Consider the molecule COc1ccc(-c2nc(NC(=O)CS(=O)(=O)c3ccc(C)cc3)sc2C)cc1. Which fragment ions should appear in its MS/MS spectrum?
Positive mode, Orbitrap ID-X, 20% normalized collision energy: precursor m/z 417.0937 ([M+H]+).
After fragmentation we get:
# 5 to 30%
221.074 [C11H13N2OS+]
# over 30%
417.094 [C20H21N2O4S2+]
